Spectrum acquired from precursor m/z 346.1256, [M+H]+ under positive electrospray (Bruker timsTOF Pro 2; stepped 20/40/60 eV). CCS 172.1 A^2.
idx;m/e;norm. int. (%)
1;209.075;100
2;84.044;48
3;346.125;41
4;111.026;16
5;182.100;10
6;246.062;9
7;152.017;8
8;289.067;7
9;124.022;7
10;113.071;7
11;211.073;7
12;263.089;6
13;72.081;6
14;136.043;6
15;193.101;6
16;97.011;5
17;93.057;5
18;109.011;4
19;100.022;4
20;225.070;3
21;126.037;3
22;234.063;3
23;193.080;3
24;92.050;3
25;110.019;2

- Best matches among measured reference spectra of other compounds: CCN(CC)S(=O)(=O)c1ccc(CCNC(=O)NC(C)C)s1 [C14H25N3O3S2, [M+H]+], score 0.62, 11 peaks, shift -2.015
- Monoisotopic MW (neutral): 345.1181
- State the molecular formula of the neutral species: C14H23N3O3S2
- Ion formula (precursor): C14H24N3O3S2+
- Contained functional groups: sulfonamide; urea; thiophene
- Identify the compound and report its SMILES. c1cc(CCNC(=O)N2CCC2)sc1S(=O)(=O)N(CC)CC
